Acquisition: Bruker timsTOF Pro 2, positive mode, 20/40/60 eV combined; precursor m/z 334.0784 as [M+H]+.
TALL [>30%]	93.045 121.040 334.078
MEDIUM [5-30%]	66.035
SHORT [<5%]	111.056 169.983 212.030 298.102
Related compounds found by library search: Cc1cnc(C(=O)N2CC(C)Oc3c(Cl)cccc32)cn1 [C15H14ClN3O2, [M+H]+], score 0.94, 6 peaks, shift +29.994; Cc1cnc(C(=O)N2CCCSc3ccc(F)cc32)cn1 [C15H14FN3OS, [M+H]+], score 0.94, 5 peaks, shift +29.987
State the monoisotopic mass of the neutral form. 333.0703
Candidate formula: C16H16ClN3OS
Which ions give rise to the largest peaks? 121.040 C6H5N2O+, 93.045 C5H5N2+, 66.035 C4H4N+
Structure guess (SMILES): Cc1cnc(C(=O)N2CC(C)CSc3ccc(Cl)cc32)cn1
